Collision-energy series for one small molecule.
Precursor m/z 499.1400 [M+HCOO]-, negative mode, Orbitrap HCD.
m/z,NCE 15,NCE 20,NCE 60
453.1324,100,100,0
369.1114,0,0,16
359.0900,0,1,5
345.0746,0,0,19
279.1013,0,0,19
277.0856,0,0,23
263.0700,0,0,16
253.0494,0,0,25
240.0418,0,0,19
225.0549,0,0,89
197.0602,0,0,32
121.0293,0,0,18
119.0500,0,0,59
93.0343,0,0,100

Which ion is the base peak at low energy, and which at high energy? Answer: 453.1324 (C28H21O6-) and 93.0343 (C6H5O-), respectively.
Formula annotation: C28H22O6. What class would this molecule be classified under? Phenylpropanoids and polyketides > 2-arylbenzofuran flavonoids. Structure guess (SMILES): Oc1ccc(C=Cc2cc(O)cc3c2C(c2cc(O)cc(O)c2)C(c2ccc(O)cc2)O3)cc1. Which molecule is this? Epsilon-viniferin. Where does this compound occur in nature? Vitis vinifera, Gnetum parvifolium and 41 more.
